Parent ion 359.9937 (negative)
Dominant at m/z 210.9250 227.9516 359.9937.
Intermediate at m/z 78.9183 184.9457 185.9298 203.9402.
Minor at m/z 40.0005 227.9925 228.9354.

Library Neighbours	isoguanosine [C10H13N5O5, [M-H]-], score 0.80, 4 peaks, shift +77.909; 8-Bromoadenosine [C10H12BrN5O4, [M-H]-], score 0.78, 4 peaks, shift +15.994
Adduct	[M-H]-
Formula	C10H12BrN5O5
Diagnostic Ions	78.9183 = bromide
Smiles	Nc1nc(=O)c2nc(Br)n(C3OC(CO)C(O)C3O)c2[nH]1
Name	8-Bromoguanosine
Instrument	Orbitrap ID-X
Collision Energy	merged NCE 20/30/60
